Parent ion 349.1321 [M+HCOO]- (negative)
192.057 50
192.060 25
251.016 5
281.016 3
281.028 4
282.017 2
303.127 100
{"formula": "C15H17FN4O2", "neutral_losses": "CH2O2 (formic acid from the adduct) to 303.127", "smiles": "C(=O)(CNc1ccc(F)c(C#N)c1)N1CCCC(C(N)=O)C1", "instrument": "Bruker timsTOF Pro 2", "collision_energy": "20 eV", "ccs": "177.8"}
